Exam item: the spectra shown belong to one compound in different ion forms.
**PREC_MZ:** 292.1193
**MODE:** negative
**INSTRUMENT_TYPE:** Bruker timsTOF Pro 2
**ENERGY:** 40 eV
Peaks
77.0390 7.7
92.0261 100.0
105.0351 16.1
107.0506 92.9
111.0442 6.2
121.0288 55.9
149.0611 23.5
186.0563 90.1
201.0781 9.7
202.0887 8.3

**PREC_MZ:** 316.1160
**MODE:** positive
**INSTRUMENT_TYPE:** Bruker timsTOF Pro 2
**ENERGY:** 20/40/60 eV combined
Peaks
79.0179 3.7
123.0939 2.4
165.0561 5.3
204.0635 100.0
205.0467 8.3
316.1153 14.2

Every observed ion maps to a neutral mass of 293.1266 from 292.1193 as [M-H]-, 293.1268 from 316.1160 as [M+Na]+.
formula: C15H19NO5
fragments: from the [M-H]- precursor, 186.0563 C11H8NO2-, 149.0611 C9H9O2-, 121.0288 C7H5O2-, 107.0506 C7H7O-, 92.0261 C6H4O-
smiles: COc1ccc(C(=O)NC(C)(C(=O)O)C2CC2)c(OC)c1
